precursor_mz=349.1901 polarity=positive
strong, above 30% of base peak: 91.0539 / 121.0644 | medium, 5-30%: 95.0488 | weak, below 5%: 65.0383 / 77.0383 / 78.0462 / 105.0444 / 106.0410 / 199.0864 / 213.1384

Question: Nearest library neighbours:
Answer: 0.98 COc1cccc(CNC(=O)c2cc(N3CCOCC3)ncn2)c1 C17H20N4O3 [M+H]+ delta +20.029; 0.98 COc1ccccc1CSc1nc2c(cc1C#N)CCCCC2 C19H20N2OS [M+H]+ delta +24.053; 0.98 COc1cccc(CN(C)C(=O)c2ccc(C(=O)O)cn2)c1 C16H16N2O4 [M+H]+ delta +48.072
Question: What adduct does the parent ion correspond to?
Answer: [M+H]+
Question: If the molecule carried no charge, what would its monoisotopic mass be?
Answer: 348.1838
Question: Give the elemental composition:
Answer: C22H24N2O2
Question: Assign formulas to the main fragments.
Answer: 121.0644 C8H9O+; 95.0488 C6H7O+; 91.0539 C7H7+
Question: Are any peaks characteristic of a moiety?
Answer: 91.0539 = benzyl/tropylium
Question: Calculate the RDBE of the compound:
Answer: 12
Question: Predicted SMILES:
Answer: c1(C)cc2c(cc1C)N=C1CCCC1C(=O)N2Cc1cccc(OC)c1
Question: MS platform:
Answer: Orbitrap ID-X
Question: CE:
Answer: NCE 60
